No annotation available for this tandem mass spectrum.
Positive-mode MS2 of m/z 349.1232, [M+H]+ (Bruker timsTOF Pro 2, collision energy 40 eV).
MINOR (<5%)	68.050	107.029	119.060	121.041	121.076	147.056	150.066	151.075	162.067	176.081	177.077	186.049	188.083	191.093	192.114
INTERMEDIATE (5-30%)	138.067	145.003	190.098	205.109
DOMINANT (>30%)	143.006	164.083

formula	C17H18ClFN4O
groups	amide, tertiary amine, aniline nitrogen, benzene ring, pyridine, piperazine, aryl fluoride
smiles	NC(=O)c1ccnc(N2CCN(Cc3ccc(F)cc3Cl)CC2)c1
